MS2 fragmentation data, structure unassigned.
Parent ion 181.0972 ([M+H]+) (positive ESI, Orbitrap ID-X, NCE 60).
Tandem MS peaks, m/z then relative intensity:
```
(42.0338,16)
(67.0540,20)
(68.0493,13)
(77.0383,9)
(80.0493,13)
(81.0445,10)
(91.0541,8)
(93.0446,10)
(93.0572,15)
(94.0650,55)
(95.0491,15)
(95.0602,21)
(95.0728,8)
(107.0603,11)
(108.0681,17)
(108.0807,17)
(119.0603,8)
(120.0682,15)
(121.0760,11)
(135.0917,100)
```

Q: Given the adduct [M+H]+, what is the neutral mass? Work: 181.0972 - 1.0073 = 180.0899 Da.
A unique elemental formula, C9H12N2O2, is obtained at 5 ppm (+0.3 ppm; RDBE 5).
Can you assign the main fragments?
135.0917 C8H11N2+, loss of formic acid (or H2O + CO) (CH2O2)
120.0682 C7H8N2+, loss of C2H5O2
108.0807 C7H10N+, loss of C2H3NO2
108.0681 C6H8N2+, loss of C3H5O2
95.0602 C5H7N2+, loss of C4H6O2
94.0650 C6H8N+, loss of C3H5NO2
67.0540 C5H7+, loss of C4H6N2O2
Observed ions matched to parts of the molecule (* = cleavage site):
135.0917 *C1CCCc2nn(C)cc21
120.0682 *C1CCCc2nn(*)cc21
108.0681 *CCc1nn(C)cc1*
95.0602 *Cc1nn(C)cc1*
Formula C9H12N2O2 - structure Cn1cc2c(n1)CCCC2C(=O)O.
